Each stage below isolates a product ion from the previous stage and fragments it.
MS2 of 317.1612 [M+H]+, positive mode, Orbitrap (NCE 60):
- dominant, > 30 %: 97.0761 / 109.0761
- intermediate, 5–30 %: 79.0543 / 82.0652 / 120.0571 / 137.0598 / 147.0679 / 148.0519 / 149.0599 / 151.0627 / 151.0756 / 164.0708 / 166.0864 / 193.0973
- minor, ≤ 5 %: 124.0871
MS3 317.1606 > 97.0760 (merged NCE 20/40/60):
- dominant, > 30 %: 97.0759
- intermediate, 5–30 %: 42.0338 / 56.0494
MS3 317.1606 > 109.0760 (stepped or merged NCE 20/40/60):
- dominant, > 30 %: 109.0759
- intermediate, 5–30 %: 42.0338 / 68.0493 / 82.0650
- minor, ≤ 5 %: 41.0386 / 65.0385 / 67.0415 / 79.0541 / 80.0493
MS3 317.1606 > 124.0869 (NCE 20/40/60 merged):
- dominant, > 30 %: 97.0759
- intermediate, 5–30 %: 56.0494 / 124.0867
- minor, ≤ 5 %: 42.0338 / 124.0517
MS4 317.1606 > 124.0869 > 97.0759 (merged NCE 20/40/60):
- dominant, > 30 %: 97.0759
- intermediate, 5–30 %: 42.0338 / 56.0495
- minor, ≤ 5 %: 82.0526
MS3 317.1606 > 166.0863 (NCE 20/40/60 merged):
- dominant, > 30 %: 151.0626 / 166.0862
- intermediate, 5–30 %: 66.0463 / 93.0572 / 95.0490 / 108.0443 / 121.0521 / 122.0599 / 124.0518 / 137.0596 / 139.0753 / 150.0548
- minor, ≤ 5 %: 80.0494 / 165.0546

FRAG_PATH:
C16H21N4O3+ -(C11H12N2O3)-> C5H9N2+
C16H21N4O3+ -(C10H12N2O3)-> C6H9N2+
C16H21N4O3+ -(C10H11NO3)-> C6H10N3+ -(CHN)-> C5H9N2+
C16H21N4O3+ -(C7H9N3O)-> C9H12NO2+
1. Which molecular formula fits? C16H20N4O3
2. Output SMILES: COc1ccc(C=NNC(=O)Cn2nc(C)cc2C)c(OC)c1
